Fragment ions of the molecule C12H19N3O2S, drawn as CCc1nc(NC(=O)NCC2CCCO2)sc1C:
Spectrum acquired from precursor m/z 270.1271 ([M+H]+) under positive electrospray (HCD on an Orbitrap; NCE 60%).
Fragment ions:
Major (above 30% of base peak): m/z 58.995 143.063 [C6H11N2S+] 169.043 [C7H9N2OS+]
Moderate (5-30%): m/z 67.054 [C5H7+] 85.064 [C5H9O+] 101.042 116.053 128.040 [C5H8N2S+] 154.019 [C6H6N2OS+]
Minor (below 5%): m/z 43.018 [C2H3O+] 57.070 [C4H9+] 84.080 [C5H10N+] 102.091 [C5H12NO+] 110.084 [C6H10N2+] 141.011 [C5H5N2OS+] 142.032
